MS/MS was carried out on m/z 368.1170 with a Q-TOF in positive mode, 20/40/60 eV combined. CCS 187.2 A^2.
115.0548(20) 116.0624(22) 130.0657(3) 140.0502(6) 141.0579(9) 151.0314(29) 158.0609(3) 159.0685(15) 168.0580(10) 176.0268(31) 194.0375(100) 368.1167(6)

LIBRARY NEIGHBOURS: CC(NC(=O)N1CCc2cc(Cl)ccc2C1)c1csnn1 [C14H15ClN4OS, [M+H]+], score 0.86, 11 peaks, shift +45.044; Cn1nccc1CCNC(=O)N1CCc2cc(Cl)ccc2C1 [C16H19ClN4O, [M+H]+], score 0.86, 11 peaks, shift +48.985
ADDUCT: [M+H]+
NEUTRAL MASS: 367.1088
FORMULA: C20H18ClN3O2
SMILES: Cc1noc(-c2ccccc2)c1NC(=O)N1CCc2c(Cl)cccc2C1
NAME: 5-chloro-N-(3-methyl-5-phenyl-1,2-oxazol-4-yl)-1,2,3,4-tetrahydroisoquinoline-2-carboxamide
